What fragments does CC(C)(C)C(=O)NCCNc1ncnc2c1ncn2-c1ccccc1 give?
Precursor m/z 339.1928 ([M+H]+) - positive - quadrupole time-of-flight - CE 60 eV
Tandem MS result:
|m/z|INTENSITY|annotation|
|:---|:---|:---|
|116.0499|31||
|128.1075|97|C7H14NO+|
|168.0564|57||
|185.0829|32||
|195.0672|74|C11H7N4+|
|211.0987|36||
|212.0941|100|C11H10N5+|
|238.1099|77|C13H12N5+|
Ion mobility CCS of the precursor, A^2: 187.9
